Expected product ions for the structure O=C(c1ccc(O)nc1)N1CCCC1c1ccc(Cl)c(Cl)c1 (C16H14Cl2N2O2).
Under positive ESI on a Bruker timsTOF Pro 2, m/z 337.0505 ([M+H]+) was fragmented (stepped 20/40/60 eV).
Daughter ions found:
MAJOR [>30%]: 124.0400 [C6H6NO2+]	214.0193 [C10H10Cl2N+]	337.0511 [C16H15Cl2N2O2+]. MODERATE [5-30%]: 95.0373	106.0291 [C6H4NO+]	122.0243 [C6H4NO2+]	129.0704 [C10H9+]	164.0395 [C10H9Cl+]. MINOR [<5%]: 70.0299 [C3H4NO+]	78.0347 [C5H4N+]	94.0296 [C5H4NO+]	127.0546 [C10H7+]	128.0625 [C10H8+]	151.0509 [C7H7N2O2+]	158.9764 [C7H5Cl2+]	162.0240 [C10H7Cl+]	163.0309 [C10H8Cl+]	199.0086 [C10H9Cl2+]	216.0349 [C10H12Cl2N+].
Ion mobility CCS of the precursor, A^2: 174.9
